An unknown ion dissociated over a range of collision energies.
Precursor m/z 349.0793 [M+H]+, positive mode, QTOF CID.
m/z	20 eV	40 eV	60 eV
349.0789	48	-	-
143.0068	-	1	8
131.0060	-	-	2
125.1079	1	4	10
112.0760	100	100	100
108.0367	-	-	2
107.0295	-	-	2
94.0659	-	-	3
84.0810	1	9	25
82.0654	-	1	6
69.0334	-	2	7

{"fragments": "125.1079 C7H13N2+; 112.0760 C6H10NO+; 84.0810 C5H10N+", "formula": "C14H18ClFN2O3S", "name": "2-chloro-4-fluoro-N,5-dimethyl-N-[2-(2-oxopyrrolidin-1-yl)ethyl]benzene-1-sulfonamide", "smiles": "Fc1cc(Cl)c(S(=O)(=O)N(C)CCN2CCCC2=O)cc1C"}
